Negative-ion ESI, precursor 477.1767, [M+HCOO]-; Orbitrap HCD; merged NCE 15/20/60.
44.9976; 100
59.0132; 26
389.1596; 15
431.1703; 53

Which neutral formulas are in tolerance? C23H28O8 (+0.2 ppm), C18H25N8O3P (-0.5 ppm), C21H30F2O5S (+0.7 ppm); 84 CHNOPSFCl formulas within 5 ppm. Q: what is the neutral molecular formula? C23H28O8. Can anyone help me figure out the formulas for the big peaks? 431.1703 C23H27O8-; 389.1596 C21H25O7-; 59.0132 C2H3O2-; 44.9976 CHO2-. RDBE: 10. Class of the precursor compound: Lipids and lipid-like molecules > Prenol lipids. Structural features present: ester; lactone; ketone; methoxy; furan. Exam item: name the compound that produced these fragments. Salvinorin A. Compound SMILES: COC(=O)C1CC(OC(C)=O)C(=O)C2C1(C)CCC1C(=O)OC(c3ccoc3)CC12C. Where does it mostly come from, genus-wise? Salvia.
